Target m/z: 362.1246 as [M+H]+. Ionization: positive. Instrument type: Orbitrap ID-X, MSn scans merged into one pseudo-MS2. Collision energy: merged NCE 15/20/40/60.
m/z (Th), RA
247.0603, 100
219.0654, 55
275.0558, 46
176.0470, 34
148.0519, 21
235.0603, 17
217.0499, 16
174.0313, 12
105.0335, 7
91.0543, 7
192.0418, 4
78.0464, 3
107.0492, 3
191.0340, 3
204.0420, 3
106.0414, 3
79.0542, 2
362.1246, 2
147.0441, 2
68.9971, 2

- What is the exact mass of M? 361.1162
- Formulas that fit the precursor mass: C18H23Cl2F2N (-0.7 ppm), C11H25ClN3O6P (+1.0 ppm), C14H16ClN9O (+1.9 ppm), C18H19NO7 (+3.2 ppm), C13H26Cl2FN3OS (+4.3 ppm); 41 CHNOPSFCl formulas within 5 ppm
- What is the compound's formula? C18H19NO7
- Name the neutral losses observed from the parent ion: C4H9NO (morpholine) to 275.0558
- Structural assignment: COc1cc2c(C)c(CC(=O)N3CCOCC3)c(=O)oc2c(C=O)c1O
